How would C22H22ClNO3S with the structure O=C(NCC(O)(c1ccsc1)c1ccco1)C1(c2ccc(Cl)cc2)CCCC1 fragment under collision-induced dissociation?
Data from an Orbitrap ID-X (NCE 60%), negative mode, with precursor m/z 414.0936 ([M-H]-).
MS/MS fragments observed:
177.0468=100[C11H10Cl-]  165.9960=79[C7H4NO2S-]  138.0012=34[C6H4NOS-]  141.0703=26[C11H9-]  179.0623=21[C11H12Cl-]  82.9955=20[C4H3S-]  79.0183=17[C5H3O-]  41.9980=16[CNO-]  150.0186=16[C7H4NO3-]  143.0858=14[C11H11-]
